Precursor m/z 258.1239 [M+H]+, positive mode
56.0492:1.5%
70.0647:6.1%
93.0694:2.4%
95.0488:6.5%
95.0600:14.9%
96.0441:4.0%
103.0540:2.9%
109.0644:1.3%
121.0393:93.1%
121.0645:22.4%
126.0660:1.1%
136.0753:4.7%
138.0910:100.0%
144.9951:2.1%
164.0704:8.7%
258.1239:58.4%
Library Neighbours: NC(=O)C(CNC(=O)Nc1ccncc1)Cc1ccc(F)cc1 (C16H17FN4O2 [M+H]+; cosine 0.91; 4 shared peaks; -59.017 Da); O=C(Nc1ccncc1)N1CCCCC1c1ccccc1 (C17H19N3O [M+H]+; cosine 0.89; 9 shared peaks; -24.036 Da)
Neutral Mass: 257.1164
Formula: C14H15N3O2
Fragments: 138.0910 C8H12NO+, 121.0645 C8H9O+, 121.0393 C6H5N2O+
Smiles: O=C(Nc1ccncc1)N1CCCC1c1ccco1
Instrument: Orbitrap ID-X
Collision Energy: NCE 20%
